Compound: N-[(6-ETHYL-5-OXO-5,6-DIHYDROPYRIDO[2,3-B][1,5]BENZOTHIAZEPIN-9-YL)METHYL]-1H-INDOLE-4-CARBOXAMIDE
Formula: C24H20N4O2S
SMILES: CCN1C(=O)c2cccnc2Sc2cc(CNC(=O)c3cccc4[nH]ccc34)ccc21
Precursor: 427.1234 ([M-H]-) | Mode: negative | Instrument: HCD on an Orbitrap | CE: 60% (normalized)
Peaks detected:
intense: 116.0499
moderate: 41.9980, 57.9751, 115.0421, 147.0139, 148.0217, 159.0556, 169.0397, 190.0196, 226.0196, 227.0273, 254.0383, 255.0585
faint: 141.0452, 146.0062, 174.0009, 191.0270, 222.0662, 395.1498, 427.1207
